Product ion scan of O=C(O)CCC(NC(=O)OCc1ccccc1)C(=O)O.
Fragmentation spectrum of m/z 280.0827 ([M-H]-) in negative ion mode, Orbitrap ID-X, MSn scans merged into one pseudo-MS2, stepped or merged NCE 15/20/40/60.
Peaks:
# below 5%
59.0134 / 85.0289 / 129.0186
# 5-30%
41.9981
# above 30% of base peak
128.0346 / 172.0237
